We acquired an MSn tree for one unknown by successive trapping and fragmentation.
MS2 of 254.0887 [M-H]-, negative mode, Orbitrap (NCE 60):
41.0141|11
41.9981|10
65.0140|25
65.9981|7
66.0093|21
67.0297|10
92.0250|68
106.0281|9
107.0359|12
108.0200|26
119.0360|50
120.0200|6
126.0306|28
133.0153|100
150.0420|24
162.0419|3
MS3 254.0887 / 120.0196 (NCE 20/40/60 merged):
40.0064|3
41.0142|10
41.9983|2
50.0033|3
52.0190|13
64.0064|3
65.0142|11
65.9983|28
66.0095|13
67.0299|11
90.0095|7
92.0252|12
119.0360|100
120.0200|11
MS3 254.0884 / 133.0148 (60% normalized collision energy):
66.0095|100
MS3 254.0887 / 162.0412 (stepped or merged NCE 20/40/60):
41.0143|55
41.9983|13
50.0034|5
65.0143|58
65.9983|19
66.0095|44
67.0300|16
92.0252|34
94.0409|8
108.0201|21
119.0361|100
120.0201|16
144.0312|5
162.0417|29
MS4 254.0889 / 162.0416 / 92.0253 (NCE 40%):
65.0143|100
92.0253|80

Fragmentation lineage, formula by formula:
C9H12N5O4-, minus C4H10N2O3 gives C5H2N3O-
C9H12N5O4-, minus C4H11NO3 gives C5HN4O-
C9H12N5O4-, minus C3H8O3 gives C6H4N5O-
Formula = C9H13N5O4
Smiles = Nc1nc(=O)c2ncn(COC(CO)CO)c2[nH]1
Name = Ganciclovir
